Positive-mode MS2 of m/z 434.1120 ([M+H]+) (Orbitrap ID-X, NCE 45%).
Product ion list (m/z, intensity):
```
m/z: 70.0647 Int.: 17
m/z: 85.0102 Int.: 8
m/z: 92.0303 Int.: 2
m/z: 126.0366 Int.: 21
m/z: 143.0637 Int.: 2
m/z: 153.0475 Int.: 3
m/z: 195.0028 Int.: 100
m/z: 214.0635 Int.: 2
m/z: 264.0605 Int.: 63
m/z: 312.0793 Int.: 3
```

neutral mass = 433.1054
formula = C16H21F2N5O3S2
fragments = 70.0647 C4H8N+
smiles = O=S(=O)(c1cnn(C(F)F)c1C)N1CCCC1C(=O)NCCc1csc(C)n1
name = 1-{[1-(DIFLUOROMETHYL)-5-METHYL-1H-PYRAZOL-4-YL]SULFONYL}-N-[2-(2-METHYL-1,3-THIAZOL-4-YL)ETHYL]PROLINAMIDE
